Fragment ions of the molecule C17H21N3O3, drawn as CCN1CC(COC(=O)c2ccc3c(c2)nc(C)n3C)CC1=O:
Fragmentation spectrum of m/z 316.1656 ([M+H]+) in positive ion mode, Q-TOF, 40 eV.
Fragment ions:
| m/z | rel. int. | ion |
|---|---|---|
| 98.0604 | 29 | C5H8NO+ |
| 98.0966 | 34 | C6H12N+ |
| 126.0917 | 69 | C7H12NO+ |
| 145.0763 | 338 | C9H9N2+ |
| 147.0918 | 60 | C9H11N2+ |
| 173.0714 | 999 | C10H9N2O+ |
| 191.0820 | 249 | C10H11N2O2+ |
Ion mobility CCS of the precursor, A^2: 175.8
